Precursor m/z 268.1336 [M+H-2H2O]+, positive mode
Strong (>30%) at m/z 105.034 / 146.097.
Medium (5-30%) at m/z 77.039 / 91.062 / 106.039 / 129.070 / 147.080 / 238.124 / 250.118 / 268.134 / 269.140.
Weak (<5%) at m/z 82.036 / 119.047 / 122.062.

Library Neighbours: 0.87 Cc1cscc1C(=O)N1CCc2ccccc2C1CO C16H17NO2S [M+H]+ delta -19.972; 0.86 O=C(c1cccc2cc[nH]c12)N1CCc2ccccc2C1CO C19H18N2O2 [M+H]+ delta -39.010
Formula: C17H21NO4
Fragments: 238.124 C16H16NO+, 146.097 C10H12N+, 122.062 C7H8NO+, 105.034 C7H5O+, 77.039 C6H5+
Groups: carboxylic acid, amide, benzene ring, piperidine, pyrrolidine
Smiles: CCOC1CC2CCC(C1)N2C(=O)c1ccc(C(=O)O)cc1
Instrument: Bruker timsTOF Pro 2
Collision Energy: 20 eV
Ccs: 163.5
